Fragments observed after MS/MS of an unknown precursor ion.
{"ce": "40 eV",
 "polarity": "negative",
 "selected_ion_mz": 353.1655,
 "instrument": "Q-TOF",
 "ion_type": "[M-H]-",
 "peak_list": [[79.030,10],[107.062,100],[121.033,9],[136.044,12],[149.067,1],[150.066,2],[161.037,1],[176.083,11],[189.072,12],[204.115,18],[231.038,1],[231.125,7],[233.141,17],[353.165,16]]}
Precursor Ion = C16H25N4O3S-
Formula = C16H26N4O3S
Name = 4-ethyl-N-[1-(2-methylpropane-2-sulfonyl)piperidin-4-yl]pyrimidine-5-carboxamide
Smiles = CCc1ncncc1C(=O)NC1CCN(S(=O)(=O)C(C)(C)C)CC1
